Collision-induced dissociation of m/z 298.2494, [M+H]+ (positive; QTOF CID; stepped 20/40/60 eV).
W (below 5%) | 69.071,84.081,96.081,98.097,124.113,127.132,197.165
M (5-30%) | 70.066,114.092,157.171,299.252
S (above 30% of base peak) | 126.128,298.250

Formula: C16H31N3O2
Fragments: 157.171 C9H21N2+, 126.128 C8H16N+, 114.092 C6H12NO+
Diagnostic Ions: 84.081 = tetrahydropyridinium (piperidine type)
Smiles: CCN1CCC(N(C)C(=O)CNCC2CCCO2)C(C)C1
Name: N-(1-ethyl-3-methylpiperidin-4-yl)-N-methyl-2-{[(oxolan-2-yl)methyl]amino}acetamide
